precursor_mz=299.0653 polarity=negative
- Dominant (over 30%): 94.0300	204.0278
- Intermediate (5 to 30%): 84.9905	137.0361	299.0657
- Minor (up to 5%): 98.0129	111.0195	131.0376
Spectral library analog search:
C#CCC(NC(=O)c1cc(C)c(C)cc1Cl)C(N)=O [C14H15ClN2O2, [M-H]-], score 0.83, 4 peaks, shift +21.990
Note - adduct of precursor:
[M-H]-
What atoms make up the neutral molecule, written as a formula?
C13H11F3N2O3
Which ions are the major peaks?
204.0278 C8H5F3NO2-; 137.0361 C6H5N2O2-; 94.0300 C5H4NO-; 84.9905 CF3O-
SMILES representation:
C#CCC(NC(=O)c1ccccc1OC(F)(F)F)C(N)=O
Instrument:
Bruker timsTOF Pro 2
CE:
20 eV
CCS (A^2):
159.6
